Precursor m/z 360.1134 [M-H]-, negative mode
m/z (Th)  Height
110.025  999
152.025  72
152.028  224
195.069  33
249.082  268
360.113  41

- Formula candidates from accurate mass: C18H20ClN3O3 (+3.8 ppm), C12H21F2NO9 (+6.2 ppm), C11H17ClFN9O2 (+8.0 ppm); 87 CHNOPSFCl formulas within 10 ppm
- Deduce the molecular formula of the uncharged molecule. C18H20ClN3O3
- Which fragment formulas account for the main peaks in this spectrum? 249.082 C13H14ClN2O-, 152.028 C8H7ClN-, 110.025 C5H4NO2-
- From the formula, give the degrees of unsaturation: 10
- Proposed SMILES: C(=O)(CCNC(=O)c1ccoc1)N1CCN(c2ccc(Cl)cc2)CC1
- Instrument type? Bruker timsTOF Pro 2
- Which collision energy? stepped 20/40/60 eV
- CCS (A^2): 188.1
